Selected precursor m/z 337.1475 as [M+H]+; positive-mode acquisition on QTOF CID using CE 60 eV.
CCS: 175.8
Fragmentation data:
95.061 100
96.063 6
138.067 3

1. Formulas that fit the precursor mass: C16H18F2N4O2 (+1.3 ppm), C10H20N6O7 (+2.6 ppm), C20H26Cl2 (-2.8 ppm), C13H25ClN4O2S (+4.6 ppm); 57 CHNOPSFCl formulas within 10 ppm
2. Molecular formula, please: C16H18F2N4O2
3. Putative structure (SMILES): Cn1ccnc1CNC(=O)N1CCOC(c2ccc(F)c(F)c2)C1
4. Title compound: 2-(3,4-difluorophenyl)-N-[(1-methyl-1H-imidazol-2-yl)methyl]morpholine-4-carboxamide
